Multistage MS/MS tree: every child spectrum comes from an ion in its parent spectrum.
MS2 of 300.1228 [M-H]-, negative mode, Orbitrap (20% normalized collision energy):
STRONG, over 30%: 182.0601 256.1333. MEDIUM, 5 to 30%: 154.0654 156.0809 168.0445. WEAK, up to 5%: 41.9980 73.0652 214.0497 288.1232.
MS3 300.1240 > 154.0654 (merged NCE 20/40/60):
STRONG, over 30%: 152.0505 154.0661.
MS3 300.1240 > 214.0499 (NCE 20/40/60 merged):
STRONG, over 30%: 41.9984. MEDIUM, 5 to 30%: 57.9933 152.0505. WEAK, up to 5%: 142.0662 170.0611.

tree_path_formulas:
C17H18NO4- -(C6H10O4)-> C11H8N-
C17H18NO4- -(C5H10O)-> C12H8NO3-
MolecularFormula:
C17H19NO4
Proposed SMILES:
CC(C)(C)OC(=O)NC(C(=O)O)c1ccc2ccccc2c1
